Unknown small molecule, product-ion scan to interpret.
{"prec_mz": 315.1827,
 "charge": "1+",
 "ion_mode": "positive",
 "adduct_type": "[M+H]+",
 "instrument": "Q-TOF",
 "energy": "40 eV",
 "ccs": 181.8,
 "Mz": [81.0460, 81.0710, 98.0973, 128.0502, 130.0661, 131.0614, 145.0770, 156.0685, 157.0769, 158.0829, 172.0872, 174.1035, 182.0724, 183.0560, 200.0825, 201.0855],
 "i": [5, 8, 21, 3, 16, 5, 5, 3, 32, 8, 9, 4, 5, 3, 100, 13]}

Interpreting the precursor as [M+H]+ gives M = 315.1827 - 1.0073, i.e. 314.1754 Da.
Only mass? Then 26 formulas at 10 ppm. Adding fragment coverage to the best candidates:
C9H24ClFN8O +2.7 ppm, 54%
C17H22N4O2 +3.7 ppm, 91%
C9H26N6O4S +5.7 ppm, 72%
C10H19FN10O +8.6 ppm, 73%
The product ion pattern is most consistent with C17H22N4O2 (mass error +3.7 ppm, RDBE 9).
Candidate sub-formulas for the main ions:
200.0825 C11H10N3O+, loss of C6H13NO
172.0872 C10H10N3+, loss of C7H13NO2
157.0769 C10H9N2+, loss of C7H14N2O2
98.0973 C6H12N+, loss of C11H11N3O2
81.0710 C6H9+, loss of C11H14N4O2
We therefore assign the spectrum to c1(NC(=O)NC2CCCCC2O)cn(-c2ccccc2)nc1C, a compound of formula C17H22N4O2.
